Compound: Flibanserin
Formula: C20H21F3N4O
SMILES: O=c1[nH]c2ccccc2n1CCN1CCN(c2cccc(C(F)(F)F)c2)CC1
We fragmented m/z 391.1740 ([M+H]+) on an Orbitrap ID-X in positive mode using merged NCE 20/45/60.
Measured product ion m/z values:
{"mz": [84.0806,119.0603,133.0760,161.0711,172.0372,200.0687,391.1746], "intensity": [38,499,50,1000,20,21,171], "ion": ["C5H10N+","C7H7N2+","C8H9N2+","C9H9N2O+","C8H5F3N+","C10H9F3N+","C20H22F3N4O+"]}
